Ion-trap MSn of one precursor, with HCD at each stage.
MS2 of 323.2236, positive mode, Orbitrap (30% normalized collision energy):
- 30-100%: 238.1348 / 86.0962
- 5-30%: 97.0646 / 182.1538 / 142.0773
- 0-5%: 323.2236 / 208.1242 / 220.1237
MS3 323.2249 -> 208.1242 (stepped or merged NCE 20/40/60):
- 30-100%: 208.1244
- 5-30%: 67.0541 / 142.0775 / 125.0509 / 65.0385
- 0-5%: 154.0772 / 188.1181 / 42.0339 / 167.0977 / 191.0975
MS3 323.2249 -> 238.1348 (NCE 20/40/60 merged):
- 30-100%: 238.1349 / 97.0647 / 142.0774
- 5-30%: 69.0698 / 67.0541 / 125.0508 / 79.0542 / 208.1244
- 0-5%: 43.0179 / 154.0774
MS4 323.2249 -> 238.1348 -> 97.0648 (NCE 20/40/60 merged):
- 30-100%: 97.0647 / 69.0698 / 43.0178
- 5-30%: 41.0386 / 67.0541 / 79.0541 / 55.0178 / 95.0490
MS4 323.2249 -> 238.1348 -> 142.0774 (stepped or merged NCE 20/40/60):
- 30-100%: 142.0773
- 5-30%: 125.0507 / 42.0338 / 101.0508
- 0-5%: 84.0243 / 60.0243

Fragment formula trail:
C17H28FN4O+ -(C6H13NO)-> C11H15FN3+
C17H28FN4O+ -(C5H11N)-> C12H17FN3O+ -(C6H8FN3)-> C6H9O+
C17H28FN4O+ -(C5H11N)-> C12H17FN3O+ -(C6H8O)-> C6H9FN3+
Precursor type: [M+H]+
Q: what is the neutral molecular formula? C17H27FN4O
Propose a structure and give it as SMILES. Cc1nc(C)c(F)c(NCC2(N3CCCCC3)CCOCC2)n1
